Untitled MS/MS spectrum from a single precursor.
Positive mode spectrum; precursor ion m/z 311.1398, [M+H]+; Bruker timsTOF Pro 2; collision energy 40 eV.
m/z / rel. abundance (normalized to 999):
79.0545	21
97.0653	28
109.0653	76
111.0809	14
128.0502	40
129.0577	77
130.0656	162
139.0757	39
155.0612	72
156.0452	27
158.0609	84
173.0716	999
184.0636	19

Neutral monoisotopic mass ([M+H]+): 311.1398 - 1.0073 = 310.1325 Da
Q: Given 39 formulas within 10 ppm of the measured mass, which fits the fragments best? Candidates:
C18H18N2O3 +2.5 ppm, 100%
C12H19N6O2P +5.8 ppm, 100%
C11H15FN8O2 +7.5 ppm, 100%
Parsimony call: C18H18N2O3 (+2.5 ppm, RDBE 11) beats C12H19N6O2P, which covers the fragments equally but needs more heteroatom kinds.
The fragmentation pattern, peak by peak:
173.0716 C10H9N2O+, loss of C8H10O2
158.0609 C10H8NO+, loss of C8H11NO2
130.0656 C9H8N+, loss of C9H11NO3
129.0577 C9H7N+, loss of C9H12NO3
109.0653 C7H9O+, loss of C11H10N2O2
The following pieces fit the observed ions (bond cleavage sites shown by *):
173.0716 *NC(=O)c1cccc2ncccc12
158.0609 *C(=O)c1cccc2ncccc12
130.0656 *c1cccc2ncccc12
129.0577 *c1cccc2ncccc12
In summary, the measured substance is c1ccc(C(=O)NC(COC)c2ccc(C)o2)c2cccnc12, of composition C18H18N2O3.
